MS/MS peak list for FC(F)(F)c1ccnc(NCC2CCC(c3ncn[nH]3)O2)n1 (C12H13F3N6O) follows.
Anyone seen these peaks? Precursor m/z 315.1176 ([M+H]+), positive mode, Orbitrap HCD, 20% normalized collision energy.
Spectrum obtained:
over 30%: 315.118 [C12H14F3N6O+] | 5 to 30%: 152.082 [C7H10N3O+] 134.071 [C7H8N3+] 297.108 [C12H12F3N6+] 246.085 [C10H11F3N3O+] 98.035 [C3H4N3O+] | up to 5%: 202.059 [C8H7F3N3+]
